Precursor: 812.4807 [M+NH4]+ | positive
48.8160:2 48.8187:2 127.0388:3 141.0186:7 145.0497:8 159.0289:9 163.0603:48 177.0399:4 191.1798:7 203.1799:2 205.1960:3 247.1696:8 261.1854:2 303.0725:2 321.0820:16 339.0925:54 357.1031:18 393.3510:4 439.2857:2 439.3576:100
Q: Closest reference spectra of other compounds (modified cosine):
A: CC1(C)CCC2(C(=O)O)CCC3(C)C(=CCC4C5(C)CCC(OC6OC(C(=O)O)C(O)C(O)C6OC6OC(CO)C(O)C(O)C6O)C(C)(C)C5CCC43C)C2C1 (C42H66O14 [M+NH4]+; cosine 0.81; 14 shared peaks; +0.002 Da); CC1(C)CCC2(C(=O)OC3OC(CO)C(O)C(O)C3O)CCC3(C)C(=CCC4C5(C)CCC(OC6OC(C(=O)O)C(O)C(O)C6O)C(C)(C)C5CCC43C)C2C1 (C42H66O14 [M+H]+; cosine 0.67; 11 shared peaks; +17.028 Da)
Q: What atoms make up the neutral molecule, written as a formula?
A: C42H66O14
Q: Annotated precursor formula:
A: C42H70NO14+
Q: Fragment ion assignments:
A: 439.3576 C30H47O2+, 357.1031 C12H21O12+, 339.0925 C12H19O11+, 321.0820 C12H17O10+, 247.1696 C16H23O2+, 163.0603 C6H11O5+, 159.0289 C6H7O5+, 145.0497 C6H9O4+
Q: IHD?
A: 10
Q: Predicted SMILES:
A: CC1(C)CCC2(C(=O)O)CCC3(C)C(=CCC4C5(C)CCC(OC6OC(C(=O)O)C(O)C(OC7OC(CO)C(O)C(O)C7O)C6O)C(C)(C)C5CCC43C)C2C1
Q: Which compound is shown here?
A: Calenduloside G
Q: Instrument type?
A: Orbitrap ID-X
Q: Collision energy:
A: 15% (normalized)
